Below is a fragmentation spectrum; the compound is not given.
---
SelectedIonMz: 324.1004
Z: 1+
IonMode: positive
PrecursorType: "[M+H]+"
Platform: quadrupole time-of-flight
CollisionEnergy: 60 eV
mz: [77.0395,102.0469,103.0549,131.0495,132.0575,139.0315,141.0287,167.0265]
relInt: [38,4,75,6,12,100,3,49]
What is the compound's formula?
C16H18ClNO4
What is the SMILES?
O=C(O)C1CCC(C(=O)NCc2cc(Cl)cc3c2OCC3)C1
